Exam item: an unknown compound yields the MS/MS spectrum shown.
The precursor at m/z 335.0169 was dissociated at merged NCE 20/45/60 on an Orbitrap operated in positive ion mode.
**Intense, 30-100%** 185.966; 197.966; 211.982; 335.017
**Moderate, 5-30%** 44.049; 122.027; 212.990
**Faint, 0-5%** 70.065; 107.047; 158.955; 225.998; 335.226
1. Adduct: [M+H]+
2. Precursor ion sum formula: C10H16BrN4O2S+
3. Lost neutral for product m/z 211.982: C3H9NO2S
4. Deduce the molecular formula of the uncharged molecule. C10H15BrN4O2S
5. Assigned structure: CN(CC1CN(c2ncc(Br)cn2)C1)S(C)(=O)=O
